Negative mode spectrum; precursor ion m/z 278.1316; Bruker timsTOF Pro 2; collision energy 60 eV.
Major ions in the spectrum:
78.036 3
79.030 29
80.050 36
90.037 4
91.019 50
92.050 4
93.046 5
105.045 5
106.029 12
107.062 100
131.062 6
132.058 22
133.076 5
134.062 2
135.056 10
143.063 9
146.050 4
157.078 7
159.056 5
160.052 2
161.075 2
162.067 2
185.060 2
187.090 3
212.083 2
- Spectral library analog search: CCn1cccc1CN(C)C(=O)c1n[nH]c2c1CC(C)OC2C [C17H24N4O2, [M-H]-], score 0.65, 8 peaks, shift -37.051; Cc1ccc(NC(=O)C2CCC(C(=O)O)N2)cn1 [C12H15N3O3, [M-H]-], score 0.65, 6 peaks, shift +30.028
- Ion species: [M-H]-
- Formula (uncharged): C14H18FN3O2
- Which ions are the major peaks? 107.062 C6H7N2-; 106.029 C6H4NO-; 91.019 C6H3O-; 80.050 C5H6N-; 79.030 C4H3N2-
- Report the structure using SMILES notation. CC1Cc2c(C(=O)N3CCC=C(F)C3)n[nH]c2C(C)O1
